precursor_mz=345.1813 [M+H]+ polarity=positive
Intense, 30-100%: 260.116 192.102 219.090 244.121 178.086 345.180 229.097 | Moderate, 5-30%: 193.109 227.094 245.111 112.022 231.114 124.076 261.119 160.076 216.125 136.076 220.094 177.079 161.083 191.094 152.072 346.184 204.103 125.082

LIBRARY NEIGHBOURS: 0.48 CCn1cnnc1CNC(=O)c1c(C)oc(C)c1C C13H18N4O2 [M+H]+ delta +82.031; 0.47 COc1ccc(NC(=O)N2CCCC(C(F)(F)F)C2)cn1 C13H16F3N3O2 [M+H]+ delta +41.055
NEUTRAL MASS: 344.1736
FORMULA: C19H24N2O4
SMILES: COc1cc2c(c(OC)c1)N(C(=O)c1oc(C(C)C)nc1C)CCC2
INSTRUMENT: Bruker timsTOF Pro 2
COLLISION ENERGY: 40 eV
CCS: 180.0
